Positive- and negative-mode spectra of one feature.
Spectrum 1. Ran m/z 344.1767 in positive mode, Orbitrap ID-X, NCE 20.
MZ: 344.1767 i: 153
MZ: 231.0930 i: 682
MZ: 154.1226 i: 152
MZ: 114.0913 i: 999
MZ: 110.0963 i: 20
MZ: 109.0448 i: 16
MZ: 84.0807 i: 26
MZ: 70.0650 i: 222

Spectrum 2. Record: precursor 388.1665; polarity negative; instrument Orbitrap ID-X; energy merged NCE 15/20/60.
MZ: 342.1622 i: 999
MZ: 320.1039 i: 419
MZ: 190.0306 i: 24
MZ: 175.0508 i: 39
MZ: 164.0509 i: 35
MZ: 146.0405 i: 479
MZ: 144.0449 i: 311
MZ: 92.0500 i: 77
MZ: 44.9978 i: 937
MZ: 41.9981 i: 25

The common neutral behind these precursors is 343.1694 from 344.1767 as [M+H]+, 343.1683 from 388.1665 as [M+HCOO]-.
Which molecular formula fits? C19H22FN3O2. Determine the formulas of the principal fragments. from the [M+H]+ precursor, 231.0930 C13H12FN2O+, 154.1226 C9H16NO+, 114.0913 C6H12NO+, 70.0650 C4H8N+. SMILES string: O=C(NCC1CCN1C1CCOCC1)c1cc(F)c2ncccc2c1.
